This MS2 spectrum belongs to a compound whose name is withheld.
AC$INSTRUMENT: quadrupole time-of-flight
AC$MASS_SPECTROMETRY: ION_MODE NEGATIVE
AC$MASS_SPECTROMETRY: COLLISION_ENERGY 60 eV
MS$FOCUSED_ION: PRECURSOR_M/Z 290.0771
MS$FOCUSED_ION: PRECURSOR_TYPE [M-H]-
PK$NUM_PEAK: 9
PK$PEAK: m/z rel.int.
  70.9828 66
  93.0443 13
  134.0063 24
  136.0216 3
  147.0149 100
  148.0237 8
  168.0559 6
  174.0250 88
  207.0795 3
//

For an [M-H]- ion, the uncharged species has mass 290.0771 + 1.0073 = 291.0844 Da.
Of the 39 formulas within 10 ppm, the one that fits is C14H14FN3OS (+0.7 ppm, RDBE 9).
Assigned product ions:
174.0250 C9H6N2S-, loss of C5H7FNO
93.0443 C5H5N2-, loss of C9H8FNOS
Substructures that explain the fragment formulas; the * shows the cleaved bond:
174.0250 *Nc1cnc(-c2ccccc2)s1
Solution: (2R,4S)-4-fluoro-N-(2-phenyl-1,3-thiazol-5-yl)pyrrolidine-2-carboxamide (C14H14FN3OS), SMILES O=C(Nc1cnc(-c2ccccc2)s1)C1CC(F)CN1.
